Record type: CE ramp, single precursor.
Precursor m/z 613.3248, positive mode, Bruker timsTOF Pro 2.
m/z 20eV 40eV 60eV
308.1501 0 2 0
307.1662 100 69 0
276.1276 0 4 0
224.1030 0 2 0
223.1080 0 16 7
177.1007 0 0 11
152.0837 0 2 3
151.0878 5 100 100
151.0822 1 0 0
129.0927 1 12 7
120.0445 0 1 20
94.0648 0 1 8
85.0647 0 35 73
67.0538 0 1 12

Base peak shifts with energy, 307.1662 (C16H23N2O4+) first, then 151.0878 (C8H11N2O+) at the top of the ramp.
adduct: [2M+H]+
fragments: 307.1662 C16H23N2O4+; 223.1080 C11H15N2O3+; 177.1007 C10H13N2O+; 151.0878 C8H11N2O+; 129.0927 C7H13O2+; 120.0445 C7H6NO+; 85.0647 C5H9O+; 67.0538 C5H7+
formula: C16H22N2O4
smiles: CNC(=O)c1ccc(NC(=O)C(C)OCC2CCCO2)cc1
